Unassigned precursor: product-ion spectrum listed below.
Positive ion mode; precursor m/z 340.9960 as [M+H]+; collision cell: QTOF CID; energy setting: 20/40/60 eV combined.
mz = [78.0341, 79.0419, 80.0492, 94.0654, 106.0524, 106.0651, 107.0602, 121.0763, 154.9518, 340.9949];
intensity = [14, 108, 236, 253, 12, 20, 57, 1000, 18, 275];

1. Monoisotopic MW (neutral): 339.9881
2. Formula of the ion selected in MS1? C13H14BrN2O2S+
3. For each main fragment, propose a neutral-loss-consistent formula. 121.0763 C7H9N2+; 107.0602 C6H7N2+; 94.0654 C6H8N+; 80.0492 C5H6N+; 79.0419 C5H5N+
4. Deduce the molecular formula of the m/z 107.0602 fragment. C6H7N2+
5. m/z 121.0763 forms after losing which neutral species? C6H5BrO2S
6. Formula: C13H13BrN2O2S
7. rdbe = 8
8. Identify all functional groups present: sulfonamide, benzene ring, pyridine, aryl bromide
9. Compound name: 2-bromo-N-[1-(pyridin-4-yl)ethyl]benzene-1-sulfonamide
10. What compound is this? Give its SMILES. CC(NS(=O)(=O)c1ccccc1Br)c1ccncc1
